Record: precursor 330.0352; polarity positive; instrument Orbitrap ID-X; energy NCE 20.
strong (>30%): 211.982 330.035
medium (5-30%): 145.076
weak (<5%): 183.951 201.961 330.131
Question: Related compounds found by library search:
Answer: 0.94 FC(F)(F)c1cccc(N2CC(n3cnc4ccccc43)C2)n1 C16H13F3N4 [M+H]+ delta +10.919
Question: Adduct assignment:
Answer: [M+H]+
Question: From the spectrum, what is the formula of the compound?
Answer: C14H12BrN5
Question: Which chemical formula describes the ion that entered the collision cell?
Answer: C14H13BrN5+
Question: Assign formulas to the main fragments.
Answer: 211.982 C7H7BrN3+; 183.951 C5H3BrN3+; 145.076 C9H9N2+
Question: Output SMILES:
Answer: Brc1cnc(N2CC(n3cnc4ccccc43)C2)nc1
